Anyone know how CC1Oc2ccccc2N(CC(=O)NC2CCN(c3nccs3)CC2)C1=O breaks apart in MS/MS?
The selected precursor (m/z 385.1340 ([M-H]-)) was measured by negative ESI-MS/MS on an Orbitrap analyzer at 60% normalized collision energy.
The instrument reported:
41.998 : 0.070 / 61.988 : 0.062 / 69.034 : 0.070 / 93.034 : 0.067 / 98.061 : 0.109 / 106.066 : 0.109 / 107.037 : 0.150 / 108.045 : 0.103 / 118.029 : 0.347 / 120.045 : 1.000 / 130.066 : 0.387 / 134.061 : 0.125 / 144.045 : 0.092 / 146.024 : 0.153 / 148.076 : 0.065 / 162.055 : 0.337
